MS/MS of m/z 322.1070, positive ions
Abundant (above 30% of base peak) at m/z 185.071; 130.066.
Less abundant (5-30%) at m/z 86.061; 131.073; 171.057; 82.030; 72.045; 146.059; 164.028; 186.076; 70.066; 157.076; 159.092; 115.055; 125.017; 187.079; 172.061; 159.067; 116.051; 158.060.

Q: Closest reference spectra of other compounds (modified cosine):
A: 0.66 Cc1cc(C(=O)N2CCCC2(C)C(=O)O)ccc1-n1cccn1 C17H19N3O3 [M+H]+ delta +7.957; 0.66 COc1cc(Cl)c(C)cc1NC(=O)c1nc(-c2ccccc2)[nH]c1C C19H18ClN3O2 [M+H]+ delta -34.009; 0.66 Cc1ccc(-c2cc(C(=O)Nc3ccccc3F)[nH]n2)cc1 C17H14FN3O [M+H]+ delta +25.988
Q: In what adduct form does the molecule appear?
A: [M+H]+
Q: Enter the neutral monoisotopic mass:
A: 321.0993
Q: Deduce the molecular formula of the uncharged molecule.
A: C14H16ClN5O2
Q: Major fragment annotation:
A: 125.017 C7H6Cl+; 116.051 C8H6N+; 86.061 C4H8NO+; 72.045 C3H6NO+; 70.066 C4H8N+
Q: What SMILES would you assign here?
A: Cc1ccc(NC(=O)c2cn(CC(=O)N(C)C)nn2)cc1Cl
Q: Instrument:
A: Bruker timsTOF Pro 2
Q: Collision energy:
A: 60 eV
Q: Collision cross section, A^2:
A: 172.3
